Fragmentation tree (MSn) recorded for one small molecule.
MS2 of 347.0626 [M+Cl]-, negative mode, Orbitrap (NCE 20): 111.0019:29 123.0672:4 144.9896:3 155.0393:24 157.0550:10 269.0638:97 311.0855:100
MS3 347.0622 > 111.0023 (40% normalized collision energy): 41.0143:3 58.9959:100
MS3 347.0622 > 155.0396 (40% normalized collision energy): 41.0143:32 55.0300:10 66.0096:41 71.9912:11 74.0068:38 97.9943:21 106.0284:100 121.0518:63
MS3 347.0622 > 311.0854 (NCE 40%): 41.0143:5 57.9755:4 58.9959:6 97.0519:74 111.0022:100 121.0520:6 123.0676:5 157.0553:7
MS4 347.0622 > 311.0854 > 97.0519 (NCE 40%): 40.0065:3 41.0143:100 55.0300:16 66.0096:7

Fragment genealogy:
C10H16ClN8S2- -(C6H13ClN6S)-> C4H3N2S-
C10H16ClN8S2- -(C5H9ClN4S)-> C5H7N4S-
C10H16ClN8S2- -(ClH)-> C10H15N8S2- -(C7H10N4S2)-> C3H5N4-
Formula: C10H16N8S2
Name: Tiotidine
Smiles: CN=C(NC#N)NCCSCc1csc(N=C(N)N)n1
